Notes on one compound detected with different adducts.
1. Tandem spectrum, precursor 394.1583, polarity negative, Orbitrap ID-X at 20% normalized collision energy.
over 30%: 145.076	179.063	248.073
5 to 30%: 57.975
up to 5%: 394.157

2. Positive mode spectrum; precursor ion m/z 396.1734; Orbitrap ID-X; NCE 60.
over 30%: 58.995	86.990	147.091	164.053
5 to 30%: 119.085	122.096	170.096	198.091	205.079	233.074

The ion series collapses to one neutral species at 395.1656 from 394.1583 as [M-H]-, 395.1661 from 396.1734 as [M+H]+.
Formula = C22H25N3O2S
Fragments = from the [M-H]- precursor, 179.063 C9H11N2S-; 145.076 C9H9N2-; 57.975 CNS-
Smiles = C1(=O)N=C(Nc2ccc(C)c(C)c2)SC1CC(=O)Nc1c(C)cc(C)cc1C
